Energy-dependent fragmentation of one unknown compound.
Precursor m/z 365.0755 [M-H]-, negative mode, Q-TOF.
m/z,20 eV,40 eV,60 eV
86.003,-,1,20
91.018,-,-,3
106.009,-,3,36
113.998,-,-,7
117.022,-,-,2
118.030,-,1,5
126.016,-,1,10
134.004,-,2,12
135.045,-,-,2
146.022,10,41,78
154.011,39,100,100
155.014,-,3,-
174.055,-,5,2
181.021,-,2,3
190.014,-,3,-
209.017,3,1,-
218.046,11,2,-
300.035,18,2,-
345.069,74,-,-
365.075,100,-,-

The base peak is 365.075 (C17H12F3N2O4-) when the collision energy is low and 154.011 (C7H2F2NO-) when it is high.
Question: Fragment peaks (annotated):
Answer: 345.069 C17H11F2N2O4-, 300.035 C15H6F2N2O3-, 218.046 C11H8NO4-, 154.011 C7H2F2NO-, 146.022 C6H3F3N-, 134.004 C7HFNO-, 126.016 C6H2F2N-, 106.009 C6HFN-
Question: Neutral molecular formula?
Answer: C17H13F3N2O4
Question: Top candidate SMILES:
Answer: O=C(CNC(=O)c1cccc2c1OCCO2)Nc1ccc(F)c(F)c1F
